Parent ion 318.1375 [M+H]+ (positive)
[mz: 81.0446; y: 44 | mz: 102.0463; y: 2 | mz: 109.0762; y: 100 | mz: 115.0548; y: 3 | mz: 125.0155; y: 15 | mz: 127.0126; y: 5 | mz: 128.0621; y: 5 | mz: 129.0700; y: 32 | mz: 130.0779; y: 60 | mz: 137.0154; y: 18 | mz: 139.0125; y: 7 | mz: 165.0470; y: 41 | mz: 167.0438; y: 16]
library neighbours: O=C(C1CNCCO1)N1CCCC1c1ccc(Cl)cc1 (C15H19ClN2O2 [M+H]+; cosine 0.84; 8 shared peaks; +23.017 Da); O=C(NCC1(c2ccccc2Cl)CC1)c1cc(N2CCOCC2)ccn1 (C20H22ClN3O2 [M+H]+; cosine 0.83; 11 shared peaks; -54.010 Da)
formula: C17H20ClN3O
fragments: 130.0779 C10H10+, 109.0762 C6H9N2+, 81.0446 C4H5N2+
groups: amide, benzene ring, pyrazole, aryl chloride
smiles: c1ccc(C2(C(=O)NCc3ccn(CC)n3)CCC2)cc1Cl
instrument: Bruker timsTOF Pro 2
collision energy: 40 eV
ccs: 175.9
